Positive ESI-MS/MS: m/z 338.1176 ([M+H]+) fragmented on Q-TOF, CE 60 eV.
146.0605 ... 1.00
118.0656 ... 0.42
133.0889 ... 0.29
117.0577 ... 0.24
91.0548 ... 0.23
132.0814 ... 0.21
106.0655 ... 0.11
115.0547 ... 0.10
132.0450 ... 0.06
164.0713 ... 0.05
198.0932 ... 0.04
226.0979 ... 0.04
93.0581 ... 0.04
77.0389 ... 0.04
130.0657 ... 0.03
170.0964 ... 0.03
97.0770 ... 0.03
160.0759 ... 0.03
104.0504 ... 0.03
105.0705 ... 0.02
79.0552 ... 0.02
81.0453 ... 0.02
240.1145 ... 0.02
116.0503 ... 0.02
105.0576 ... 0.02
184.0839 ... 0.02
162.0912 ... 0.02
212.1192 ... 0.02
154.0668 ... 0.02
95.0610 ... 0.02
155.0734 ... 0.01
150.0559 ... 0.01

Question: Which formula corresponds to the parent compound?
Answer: C15H19N3O4S
Question: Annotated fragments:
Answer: 146.0605 C9H8NO+, 133.0889 C9H11N+, 118.0656 C8H8N+, 117.0577 C8H7N+, 91.0548 C7H7+
Question: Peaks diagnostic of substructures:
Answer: 91.0548 = benzyl/tropylium, 77.0389 = phenyl
Question: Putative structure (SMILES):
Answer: Cc1cnn(C)c1S(=O)(=O)Nc1c(C(=O)O)cccc1C(C)C
